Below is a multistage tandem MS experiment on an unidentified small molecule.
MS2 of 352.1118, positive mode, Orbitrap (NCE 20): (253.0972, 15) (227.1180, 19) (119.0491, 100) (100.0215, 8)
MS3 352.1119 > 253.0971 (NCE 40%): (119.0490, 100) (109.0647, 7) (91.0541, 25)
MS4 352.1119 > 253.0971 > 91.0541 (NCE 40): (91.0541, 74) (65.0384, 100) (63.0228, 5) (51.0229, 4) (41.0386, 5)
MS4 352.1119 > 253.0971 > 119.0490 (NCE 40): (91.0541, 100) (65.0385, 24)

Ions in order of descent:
C19H18N3O2S+ -(C4H5NS)-> C15H13N2O2+ -(C8H6N2O2)-> C7H7+
C19H18N3O2S+ -(C4H5NS)-> C15H13N2O2+ -(C7H6N2O)-> C8H7O+
1. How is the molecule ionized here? [M+H]+
2. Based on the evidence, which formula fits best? C19H17N3O2S
3. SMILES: Cc1ccccc1C(=O)Nc1ccccc1NC(=O)Nc1cccs1
